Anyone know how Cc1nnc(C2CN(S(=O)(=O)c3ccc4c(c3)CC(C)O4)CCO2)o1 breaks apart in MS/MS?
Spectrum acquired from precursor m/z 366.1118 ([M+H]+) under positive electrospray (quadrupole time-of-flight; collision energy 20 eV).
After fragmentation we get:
Ion m/z      I %          Ion
======================================
366.112      100.0        C16H20N3O5S+
197.027      94.5         C9H9O3S+
168.077      7.6          C7H10N3O2+
232.039      6.1
133.065      5.9          C9H9O+
149.060      5.1
Collision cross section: 183.1
